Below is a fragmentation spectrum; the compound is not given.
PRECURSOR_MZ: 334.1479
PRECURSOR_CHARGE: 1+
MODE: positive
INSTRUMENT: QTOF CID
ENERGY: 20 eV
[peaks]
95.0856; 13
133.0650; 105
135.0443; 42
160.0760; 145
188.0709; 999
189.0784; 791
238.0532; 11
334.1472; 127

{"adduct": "[M+H]+", "formula": "C18H23NO3S", "smiles": "COc1ccc(-c2nc(CS(=O)CC3CCCCC3)co2)cc1"}
